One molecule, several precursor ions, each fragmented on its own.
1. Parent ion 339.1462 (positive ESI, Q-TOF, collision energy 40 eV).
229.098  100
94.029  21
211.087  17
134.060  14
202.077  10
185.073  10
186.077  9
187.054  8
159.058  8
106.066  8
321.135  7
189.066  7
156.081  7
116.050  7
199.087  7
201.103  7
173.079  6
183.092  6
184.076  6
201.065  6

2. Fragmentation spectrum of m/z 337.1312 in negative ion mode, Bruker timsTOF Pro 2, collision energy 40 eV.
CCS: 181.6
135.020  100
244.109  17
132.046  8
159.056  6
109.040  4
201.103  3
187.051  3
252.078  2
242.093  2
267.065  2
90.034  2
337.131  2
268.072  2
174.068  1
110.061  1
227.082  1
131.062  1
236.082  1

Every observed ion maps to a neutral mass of 338.1389 from 339.1462 as [M+H]+; 338.1385 from 337.1312 as [M-H]-.
FORMULA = C18H18N4O3
FRAGMENTS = from the [M-H]- precursor, 244.109 C13H14N3O2-, 201.103 C12H13N2O-, 159.056 C9H7N2O-, 135.020 C6H3N2O2-, 109.040 C5H5N2O-
SMILES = n1cccc(O)c1NC(=O)c1cc(C2CC2)nc2onc(C(C)C)c12
